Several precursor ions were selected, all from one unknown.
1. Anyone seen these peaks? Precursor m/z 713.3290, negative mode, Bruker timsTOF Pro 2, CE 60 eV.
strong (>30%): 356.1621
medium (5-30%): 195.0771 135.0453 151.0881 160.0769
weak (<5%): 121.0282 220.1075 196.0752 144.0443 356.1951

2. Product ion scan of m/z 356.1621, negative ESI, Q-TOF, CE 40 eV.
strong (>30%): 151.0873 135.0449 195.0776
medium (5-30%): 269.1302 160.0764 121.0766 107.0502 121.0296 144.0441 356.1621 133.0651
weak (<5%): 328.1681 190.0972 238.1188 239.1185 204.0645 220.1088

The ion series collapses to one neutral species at 357.1681 from 713.3290 as [2M-H]-; 357.1694 from 356.1621 as [M-H]-.
What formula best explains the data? C19H23N3O4
Annotated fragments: from the [M-H]- precursor, 269.1302 C16H17N2O2-; 195.0776 C9H11N2O3-; 160.0764 C10H10NO-; 151.0873 C8H11N2O-; 135.0449 C8H7O2-
Exam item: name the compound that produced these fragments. 3-{4-[1-methyl-3-(oxolan-3-yl)-1H-pyrazole-4-carbonyl]morpholin-2-yl}phenol
Assigned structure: Cn1cc(C(=O)N2CCOC(c3cccc(O)c3)C2)c(C2CCOC2)n1
